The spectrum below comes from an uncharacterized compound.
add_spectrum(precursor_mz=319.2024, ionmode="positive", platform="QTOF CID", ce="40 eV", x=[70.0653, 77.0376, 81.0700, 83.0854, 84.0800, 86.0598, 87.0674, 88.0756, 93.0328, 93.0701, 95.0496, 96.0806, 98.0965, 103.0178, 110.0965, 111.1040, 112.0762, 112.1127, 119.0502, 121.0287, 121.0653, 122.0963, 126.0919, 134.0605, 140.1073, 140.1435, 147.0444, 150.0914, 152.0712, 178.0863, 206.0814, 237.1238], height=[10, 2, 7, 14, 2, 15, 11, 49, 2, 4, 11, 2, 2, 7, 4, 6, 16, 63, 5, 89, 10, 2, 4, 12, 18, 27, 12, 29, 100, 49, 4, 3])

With [M+H]+ as the ion type, we get M = 319.2024 - 1.0073 = 318.1951.
A 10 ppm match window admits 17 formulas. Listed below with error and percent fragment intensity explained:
C11H26N8OS +0.3 ppm, 95%
C18H26N2O3 +2.5 ppm, 100%
C13H27ClN6O +5.1 ppm, 89%
Record: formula C18H26N2O3; mass accuracy +2.5 ppm; RDBE 7; chosen by fragment support.
Major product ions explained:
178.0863 C10H12NO2+, loss of C8H15NO
152.0712 C8H10NO2+, loss of C10H17NO
150.0914 C9H12NO+, loss of C9H15NO2
140.1435 C9H18N+, loss of C9H9NO3
121.0287 C7H5O2+, loss of C11H22N2O
112.1127 C7H14N+, loss of C11H13NO3
88.0756 C4H10NO+, loss of C14H17NO2
For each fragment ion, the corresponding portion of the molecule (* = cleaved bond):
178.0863 *C(C)Oc1ccc(C(=O)NC)cc1
152.0712 *Oc1ccc(C(=O)NC)cc1
121.0287 *Oc1ccc(C(*)=O)cc1
112.1127 *N(C)C1CCCCC1
In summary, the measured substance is CNC(=O)c1ccc(OC(C)C(=O)N(C)C2CCCCC2)cc1, of composition C18H26N2O3.
